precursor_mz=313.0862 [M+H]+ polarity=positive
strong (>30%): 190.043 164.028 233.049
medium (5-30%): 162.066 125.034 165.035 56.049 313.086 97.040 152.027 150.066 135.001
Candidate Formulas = C14H12N6OS (-1.3 ppm), C13H13F5O3 (+1.4 ppm), C11H10F2N6O3 (+2.2 ppm), C10H14F6O4 (-2.3 ppm); 33 CHNOPSFCl formulas within 5 ppm
Formula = C14H12N6OS
Smiles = O=C(NC1CN(c2ncnc3ccsc23)C1)c1cnccn1
Instrument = Orbitrap ID-X
Collision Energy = NCE 45
